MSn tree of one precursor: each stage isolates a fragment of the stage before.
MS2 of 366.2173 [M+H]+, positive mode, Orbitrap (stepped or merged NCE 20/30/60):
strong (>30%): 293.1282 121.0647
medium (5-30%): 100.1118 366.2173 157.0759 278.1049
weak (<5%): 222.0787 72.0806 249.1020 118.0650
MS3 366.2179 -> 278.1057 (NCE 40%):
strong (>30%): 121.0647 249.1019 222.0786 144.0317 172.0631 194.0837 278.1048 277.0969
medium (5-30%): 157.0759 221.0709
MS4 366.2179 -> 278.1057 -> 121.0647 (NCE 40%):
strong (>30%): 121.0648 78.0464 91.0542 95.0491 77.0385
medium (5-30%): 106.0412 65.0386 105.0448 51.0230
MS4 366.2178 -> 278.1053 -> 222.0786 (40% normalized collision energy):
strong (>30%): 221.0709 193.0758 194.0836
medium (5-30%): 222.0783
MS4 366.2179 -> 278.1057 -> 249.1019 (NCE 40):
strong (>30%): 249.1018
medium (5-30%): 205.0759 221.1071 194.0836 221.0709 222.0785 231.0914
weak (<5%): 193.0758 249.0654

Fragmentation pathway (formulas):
C22H28N3O2+ -(C5H14N)-> C17H14N2O2+ -(C9H5N2O)-> C8H9O+
C22H28N3O2+ -(C5H14N)-> C17H14N2O2+ -(C3H4O)-> C14H10N2O+
C22H28N3O2+ -(C5H14N)-> C17H14N2O2+ -(CHO)-> C16H13N2O+
Formula: C22H27N3O2
Class: Diazanaphthalenes / Benzodiazines
Name: Caroverine
Smiles: CCN(CC)CCn1c(=O)c(Cc2ccc(OC)cc2)nc2ccccc21
